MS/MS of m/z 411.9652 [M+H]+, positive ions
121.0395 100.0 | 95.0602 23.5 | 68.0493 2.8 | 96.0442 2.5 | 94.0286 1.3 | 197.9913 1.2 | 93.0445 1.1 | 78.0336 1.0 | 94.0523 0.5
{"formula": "C15H15Br2N3O", "fragments": "121.0395 C6H5N2O+; 95.0602 C5H7N2+", "smiles": "CC(C)c1cc(Br)c(NC(=O)Nc2cccnc2)c(Br)c1", "instrument": "Orbitrap ID-X", "collision_energy": "NCE 60%"}
